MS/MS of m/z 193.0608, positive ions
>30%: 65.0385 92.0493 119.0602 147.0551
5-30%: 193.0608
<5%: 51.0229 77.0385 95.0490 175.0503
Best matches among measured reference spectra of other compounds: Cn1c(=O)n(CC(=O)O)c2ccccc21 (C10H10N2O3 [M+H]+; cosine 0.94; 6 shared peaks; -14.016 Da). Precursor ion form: [M+H]+. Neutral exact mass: 192.0535. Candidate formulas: C9H8N2O3 (+0.2 ppm), C7H10F2N2S (+1.3 ppm). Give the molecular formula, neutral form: C9H8N2O3. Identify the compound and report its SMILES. O=C(O)Cn1c(=O)[nH]c2ccccc21. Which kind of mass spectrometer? Orbitrap ID-X, MSn scans merged into one pseudo-MS2. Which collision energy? stepped or merged NCE 20/30/40/60.
